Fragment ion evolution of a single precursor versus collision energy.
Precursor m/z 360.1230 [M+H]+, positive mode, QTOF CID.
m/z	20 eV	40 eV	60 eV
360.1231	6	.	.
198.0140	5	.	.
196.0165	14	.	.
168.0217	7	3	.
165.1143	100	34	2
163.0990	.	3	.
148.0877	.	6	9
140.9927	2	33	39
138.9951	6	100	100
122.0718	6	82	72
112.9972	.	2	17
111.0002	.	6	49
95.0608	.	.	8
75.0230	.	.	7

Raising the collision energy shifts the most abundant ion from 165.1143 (C8H13N4+) to 138.9951 (C7H4ClO+).
formula	C17H18ClN5O2
smiles	O=C(NCC(=O)N1CCN(c2ncccn2)CC1)c1ccccc1Cl
